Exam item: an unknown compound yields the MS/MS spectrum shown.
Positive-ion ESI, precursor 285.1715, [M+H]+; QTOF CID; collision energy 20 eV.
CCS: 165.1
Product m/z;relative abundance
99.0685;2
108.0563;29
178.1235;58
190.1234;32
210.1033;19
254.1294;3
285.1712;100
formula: C16H20N4O
smiles: c1cnc(NCC2OCCN(C)C2c2ccccc2)cn1
name: N-{[(2S,3S)-4-methyl-3-phenylmorpholin-2-yl]methyl}pyrazin-2-amine
